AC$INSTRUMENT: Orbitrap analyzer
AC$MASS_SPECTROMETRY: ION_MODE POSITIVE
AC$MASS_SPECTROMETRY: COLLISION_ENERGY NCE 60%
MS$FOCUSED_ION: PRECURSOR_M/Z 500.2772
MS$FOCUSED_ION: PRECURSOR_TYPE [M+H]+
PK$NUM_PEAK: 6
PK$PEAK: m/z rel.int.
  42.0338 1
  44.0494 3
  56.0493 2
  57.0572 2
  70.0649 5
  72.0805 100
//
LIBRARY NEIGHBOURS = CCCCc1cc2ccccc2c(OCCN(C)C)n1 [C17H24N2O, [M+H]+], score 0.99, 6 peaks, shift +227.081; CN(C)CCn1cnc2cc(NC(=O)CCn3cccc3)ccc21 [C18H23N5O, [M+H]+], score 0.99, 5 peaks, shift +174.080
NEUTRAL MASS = 499.2696
FORMULA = C28H33N7O2
CLASS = Organoheterocyclic compounds > Indoles and derivatives > N-alkylindoles
GROUPS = amide; methoxy; tertiary amine; aniline nitrogen; benzene ring; indole; pyrimidine
SMILES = c1c(-c2ccnc(Nc3cc(NC(=O)C=C)c(N(C)CCN(C)C)cc3OC)n2)c2ccccc2n1C
NAME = osimertinib
